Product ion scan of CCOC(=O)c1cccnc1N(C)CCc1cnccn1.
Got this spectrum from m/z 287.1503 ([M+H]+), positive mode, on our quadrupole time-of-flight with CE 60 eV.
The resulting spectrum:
- ≤ 5 %: 147.0563 [C8H7N2O+] 110.0604 [C6H8NO+] 94.0297 [C5H4NO+] 93.0453 [C5H5N2+] 79.0298 [C4H3N2+]
- 5–30 %: 165.0663 [C8H9N2O2+] 119.0611 [C7H7N2+] 109.0766 [C6H9N2+] 94.0533 [C5H6N2+] 80.0503 [C5H6N+] 78.0348 [C5H4N+]
- > 30 %: 137.0718 [C7H9N2O+] 135.0560 [C7H7N2O+] 108.0452 [C6H6NO+] 107.0610 [C6H7N2+] 92.0503 [C6H6N+]
Collision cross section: 162.3
